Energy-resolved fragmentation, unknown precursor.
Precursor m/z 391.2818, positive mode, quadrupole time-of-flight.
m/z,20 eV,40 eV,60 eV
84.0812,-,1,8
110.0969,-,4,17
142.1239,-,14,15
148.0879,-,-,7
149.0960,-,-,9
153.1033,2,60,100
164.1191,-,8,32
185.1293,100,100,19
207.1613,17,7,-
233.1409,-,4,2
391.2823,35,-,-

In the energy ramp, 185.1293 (C9H17N2O2+) starts as the base peak and 153.1033 (C8H13N2O+) ends as it.
Q: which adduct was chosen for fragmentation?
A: [M+H]+
Q: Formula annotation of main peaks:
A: 207.1613 C11H19N4+; 185.1293 C9H17N2O2+; 164.1191 C9H14N3+; 153.1033 C8H13N2O+; 142.1239 C8H16NO+; 110.0969 C7H12N+
Q: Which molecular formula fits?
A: C20H34N6O2
Q: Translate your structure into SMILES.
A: COCCN1CCC(NC(=O)N2CCN(c3nccc(C(C)C)n3)CC2)CC1
